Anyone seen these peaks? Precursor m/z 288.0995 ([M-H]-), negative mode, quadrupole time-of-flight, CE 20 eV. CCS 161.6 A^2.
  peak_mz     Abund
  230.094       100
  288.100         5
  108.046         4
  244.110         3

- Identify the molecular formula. C14H15N3O4
- Precursor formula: C14H14N3O4-
- Notes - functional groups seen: carboxylic acid, amide, benzene ring, pyrazole
- Exam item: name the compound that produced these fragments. 2-{3-[2-(4-methyl-1H-pyrazol-1-yl)acetamido]phenoxy}acetic acid
- Enter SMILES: n1cc(C)cn1CC(=O)Nc1cccc(OCC(=O)O)c1
